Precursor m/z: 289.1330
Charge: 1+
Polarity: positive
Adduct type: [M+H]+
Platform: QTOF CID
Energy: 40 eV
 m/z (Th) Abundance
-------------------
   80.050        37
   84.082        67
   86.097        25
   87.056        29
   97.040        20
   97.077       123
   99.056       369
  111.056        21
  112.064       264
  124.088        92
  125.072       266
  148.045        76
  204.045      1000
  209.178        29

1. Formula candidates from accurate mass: C11H20N4O3S (+0.4 ppm), C10H22ClFN2O4 (+1.8 ppm), C13H21ClF4 (-3.7 ppm), C17H21O2P (-7.6 ppm), C7H22ClN6O2P (+9.3 ppm); 29 CHNOPSFCl formulas within 10 ppm
2. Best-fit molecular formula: C11H20N4O3S
3. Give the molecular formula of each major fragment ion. 204.045 C6H10N3O3S+; 125.072 C6H9N2O+; 112.064 C5H8N2O+; 99.056 C4H7N2O+; 97.077 C5H9N2+
4. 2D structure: N1(S(=O)(=O)N2CCCC2C)CC(N2CCNC2=O)C1
